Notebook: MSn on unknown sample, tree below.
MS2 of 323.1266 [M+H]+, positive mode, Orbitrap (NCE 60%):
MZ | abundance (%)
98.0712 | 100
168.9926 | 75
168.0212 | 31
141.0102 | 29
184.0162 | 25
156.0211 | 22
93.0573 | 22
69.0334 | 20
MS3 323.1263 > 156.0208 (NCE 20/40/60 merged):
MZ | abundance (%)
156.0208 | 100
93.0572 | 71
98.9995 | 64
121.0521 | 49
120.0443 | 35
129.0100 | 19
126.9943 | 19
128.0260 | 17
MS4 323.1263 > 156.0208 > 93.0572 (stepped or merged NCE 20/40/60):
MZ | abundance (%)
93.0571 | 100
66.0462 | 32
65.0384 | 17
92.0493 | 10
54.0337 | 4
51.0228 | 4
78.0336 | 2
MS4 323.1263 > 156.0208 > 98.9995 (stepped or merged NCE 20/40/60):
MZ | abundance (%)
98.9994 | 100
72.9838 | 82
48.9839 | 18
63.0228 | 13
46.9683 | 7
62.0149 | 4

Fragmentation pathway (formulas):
C15H20ClN4O2+ -(C8H13N3O)-> C7H7ClNO+ -(CClO)-> C6H7N+
C15H20ClN4O2+ -(C8H13N3O)-> C7H7ClNO+ -(C2H3NO)-> C5H4Cl+
1. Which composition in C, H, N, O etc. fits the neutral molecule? C15H19ClN4O2
2. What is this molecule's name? N-(5-chloro-2-methoxyphenyl)-3-(3,5-dimethyl-1H-1,2,4-triazol-1-yl)-2-methylpropanamide
3. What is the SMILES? c1c(Cl)ccc(OC)c1NC(=O)C(C)Cn1nc(C)nc1C
